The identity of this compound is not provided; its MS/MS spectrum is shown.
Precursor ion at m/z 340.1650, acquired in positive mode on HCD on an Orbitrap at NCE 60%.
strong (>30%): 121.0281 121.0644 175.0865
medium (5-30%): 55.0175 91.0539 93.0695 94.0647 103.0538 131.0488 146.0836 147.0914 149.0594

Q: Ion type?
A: [M+H]+
Q: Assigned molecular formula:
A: C19H21N3O3
Q: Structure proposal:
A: C(=O)(NCCc1nc(-c2ccco2)cn1C)c1ccccc1OCC
